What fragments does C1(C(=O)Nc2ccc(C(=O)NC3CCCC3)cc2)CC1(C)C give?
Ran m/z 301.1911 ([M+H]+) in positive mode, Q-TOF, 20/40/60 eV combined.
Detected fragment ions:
MAJOR [30-100%]: m/z 301.1916 [C18H25N2O2+],120.0454 [C7H6NO+]
MODERATE [5-30%]: m/z 233.1294 [C13H17N2O2+],216.1032 [C13H14NO2+],190.1234 [C12H16NO+],137.0717 [C7H9N2O+],97.0656 [C6H9O+],94.0662 [C6H8N+],92.0507 [C6H6N+]
CCS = 187.2
